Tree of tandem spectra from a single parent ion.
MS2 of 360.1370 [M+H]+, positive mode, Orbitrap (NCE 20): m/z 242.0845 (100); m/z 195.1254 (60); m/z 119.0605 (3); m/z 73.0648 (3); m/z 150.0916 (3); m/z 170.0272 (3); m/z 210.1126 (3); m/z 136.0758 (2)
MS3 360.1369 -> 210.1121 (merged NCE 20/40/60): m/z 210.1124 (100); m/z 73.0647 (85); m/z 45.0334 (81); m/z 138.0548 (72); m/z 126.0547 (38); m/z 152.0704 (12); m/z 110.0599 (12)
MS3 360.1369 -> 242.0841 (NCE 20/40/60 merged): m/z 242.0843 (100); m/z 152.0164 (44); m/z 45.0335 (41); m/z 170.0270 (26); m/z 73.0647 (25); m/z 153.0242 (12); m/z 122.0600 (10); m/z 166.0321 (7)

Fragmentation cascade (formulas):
C18H22N3O3S+ -(C7H6N2)-> C11H16NO3S+
1. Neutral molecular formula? C18H21N3O3S
2. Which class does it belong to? Sulfinylbenzimidazoles
3. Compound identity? Rabeprazole
4. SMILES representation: COCCCOc1ccnc(C[S+]([O-])c2nc3ccccc3[nH]2)c1C
